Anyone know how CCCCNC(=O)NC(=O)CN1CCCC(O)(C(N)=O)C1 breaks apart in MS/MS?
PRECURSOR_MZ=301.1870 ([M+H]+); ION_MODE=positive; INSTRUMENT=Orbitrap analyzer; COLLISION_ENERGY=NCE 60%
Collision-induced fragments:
112.0755 : 100, 139.0865 : 72, 157.0972 : 32, 96.0805 : 21, 82.0649 : 15, 99.0676 : 10, 155.0815 : 10, 128.0705 : 9, 110.0599 : 9, 84.0805 : 8, 183.0767 : 6, 44.0493 : 5
